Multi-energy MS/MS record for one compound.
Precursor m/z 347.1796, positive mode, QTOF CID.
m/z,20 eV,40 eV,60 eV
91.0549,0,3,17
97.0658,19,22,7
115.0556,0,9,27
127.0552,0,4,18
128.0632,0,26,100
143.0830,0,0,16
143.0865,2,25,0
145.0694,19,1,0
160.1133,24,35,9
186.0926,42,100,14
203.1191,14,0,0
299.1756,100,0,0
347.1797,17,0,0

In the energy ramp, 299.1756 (C18H23N2O2+) starts as the base peak and 128.0632 (C10H8+) ends as it.
Which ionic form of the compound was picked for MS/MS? [M+H]+. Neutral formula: C19H26N2O2S. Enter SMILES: CSC1(CNC(=O)N2CCC=C(c3ccccc3)C2)CCOCC1.
